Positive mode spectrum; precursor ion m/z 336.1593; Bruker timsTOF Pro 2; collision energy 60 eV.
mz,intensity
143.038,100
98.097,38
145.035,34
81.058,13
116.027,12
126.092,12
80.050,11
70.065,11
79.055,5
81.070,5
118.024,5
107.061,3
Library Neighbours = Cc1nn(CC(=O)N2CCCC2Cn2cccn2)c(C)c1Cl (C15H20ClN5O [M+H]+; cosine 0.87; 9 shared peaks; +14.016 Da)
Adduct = [M+H]+
Formula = C16H22ClN5O
Smiles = Cc1nn(CC(=O)N2CCCCC2Cn2cccn2)c(C)c1Cl
